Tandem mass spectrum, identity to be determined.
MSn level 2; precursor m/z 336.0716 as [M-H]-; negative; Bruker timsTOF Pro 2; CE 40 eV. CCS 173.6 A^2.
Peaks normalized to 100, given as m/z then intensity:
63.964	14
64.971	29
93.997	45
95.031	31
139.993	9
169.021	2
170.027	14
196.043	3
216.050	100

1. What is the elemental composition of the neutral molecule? C16H16FNO4S
2. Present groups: carboxylic acid, sulfonamide, benzene ring, aryl fluoride
3. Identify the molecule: 3-{[1-(2-fluorophenyl)ethyl](methyl)sulfamoyl}benzoic acid
4. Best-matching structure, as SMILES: CC(c1ccccc1F)N(C)S(=O)(=O)c1cccc(C(=O)O)c1
